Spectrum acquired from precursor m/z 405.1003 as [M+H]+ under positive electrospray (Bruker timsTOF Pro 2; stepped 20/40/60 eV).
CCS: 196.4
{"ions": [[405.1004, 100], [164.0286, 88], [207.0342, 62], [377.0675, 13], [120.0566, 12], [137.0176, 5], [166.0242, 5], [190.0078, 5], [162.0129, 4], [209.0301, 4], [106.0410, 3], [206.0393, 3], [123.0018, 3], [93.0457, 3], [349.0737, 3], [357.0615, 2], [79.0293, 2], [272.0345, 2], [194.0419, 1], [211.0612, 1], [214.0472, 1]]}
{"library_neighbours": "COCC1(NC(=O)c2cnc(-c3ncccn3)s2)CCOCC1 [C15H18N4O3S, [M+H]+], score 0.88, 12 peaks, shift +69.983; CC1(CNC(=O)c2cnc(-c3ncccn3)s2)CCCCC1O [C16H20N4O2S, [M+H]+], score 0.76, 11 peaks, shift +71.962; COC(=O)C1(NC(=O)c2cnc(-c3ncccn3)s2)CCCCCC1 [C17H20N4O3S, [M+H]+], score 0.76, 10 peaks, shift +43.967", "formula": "C19H15F3N4OS", "smiles": "O=C(NC1(c2cccc(C(F)(F)F)c2)CCC1)c1cnc(-c2ncccn2)s1", "name": "2-(pyrimidin-2-yl)-N-{1-[3-(trifluoromethyl)phenyl]cyclobutyl}-1,3-thiazole-5-carboxamide"}
